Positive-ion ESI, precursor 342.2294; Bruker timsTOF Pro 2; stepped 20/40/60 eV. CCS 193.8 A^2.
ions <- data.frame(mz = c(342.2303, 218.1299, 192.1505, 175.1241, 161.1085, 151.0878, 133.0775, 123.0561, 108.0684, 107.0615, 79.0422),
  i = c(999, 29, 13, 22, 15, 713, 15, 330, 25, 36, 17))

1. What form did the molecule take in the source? [M+H]+
2. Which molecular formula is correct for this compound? C19H27N5O
3. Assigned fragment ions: 151.0878 C8H11N2O+; 123.0561 C6H7N2O+; 107.0615 C6H7N2+
4. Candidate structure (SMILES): CCn1nc(C)c(C(=O)NCC2CCN(c3ccncc3)CC2)c1C
